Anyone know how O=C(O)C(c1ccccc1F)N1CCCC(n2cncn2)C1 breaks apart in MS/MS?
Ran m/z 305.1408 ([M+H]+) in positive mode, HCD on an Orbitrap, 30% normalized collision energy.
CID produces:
>30%: 84.081 [C5H10N+], 153.035 [C8H6FO2+], 236.108 [C13H15FNO2+]
5-30%: 83.073 [C5H9N+], 125.040 [C7H6FO+], 153.113 [C7H13N4+], 182.061 [C9H9FNO2+], 190.103 [C12H13FN+]
<5%: 82.065 [C5H8N+], 208.113 [C12H15FNO+], 259.135 [C14H16FN4+], 305.141 [C15H18FN4O2+]
